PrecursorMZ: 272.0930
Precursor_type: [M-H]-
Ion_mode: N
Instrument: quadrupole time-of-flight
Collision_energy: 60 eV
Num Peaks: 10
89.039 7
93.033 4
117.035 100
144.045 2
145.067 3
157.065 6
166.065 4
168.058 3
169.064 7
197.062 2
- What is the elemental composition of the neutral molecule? C15H15NO4
- Connectivity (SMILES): O=C(O)C1CCN(C(=O)c2coc3ccccc23)CC1
- Name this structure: 1-(1-benzofuran-3-carbonyl)piperidine-4-carboxylic acid
